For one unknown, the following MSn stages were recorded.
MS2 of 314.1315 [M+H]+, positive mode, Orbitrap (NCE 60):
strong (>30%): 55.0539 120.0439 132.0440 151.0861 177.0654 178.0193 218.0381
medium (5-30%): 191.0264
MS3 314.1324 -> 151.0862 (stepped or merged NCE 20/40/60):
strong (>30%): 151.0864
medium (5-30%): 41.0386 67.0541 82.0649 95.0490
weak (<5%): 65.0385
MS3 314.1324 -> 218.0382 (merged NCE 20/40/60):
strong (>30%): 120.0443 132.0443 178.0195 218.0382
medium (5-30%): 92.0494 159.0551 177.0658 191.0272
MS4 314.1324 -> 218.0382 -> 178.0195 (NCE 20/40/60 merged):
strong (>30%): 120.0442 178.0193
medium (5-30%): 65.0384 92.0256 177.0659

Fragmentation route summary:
C17H20N3OS+ -(C7H12)-> C10H8N3OS+ -(C2H2N)-> C8H6N2OS+
Formula: C17H19N3OS
Smiles: N#CCSc1nc2ccccc2c(=O)n1CC1CCCCC1
